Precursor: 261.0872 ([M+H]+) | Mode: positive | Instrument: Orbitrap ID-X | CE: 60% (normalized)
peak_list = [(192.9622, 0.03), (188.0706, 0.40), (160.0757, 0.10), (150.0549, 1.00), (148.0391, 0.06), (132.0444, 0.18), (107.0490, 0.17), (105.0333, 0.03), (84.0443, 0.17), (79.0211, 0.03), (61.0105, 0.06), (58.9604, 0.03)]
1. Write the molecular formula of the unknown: C13H12N2O4
2. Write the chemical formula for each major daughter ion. 188.0706 C11H10NO2+, 150.0549 C8H8NO2+, 132.0444 C8H6NO+, 107.0490 C7H7O+, 84.0443 C4H6NO+
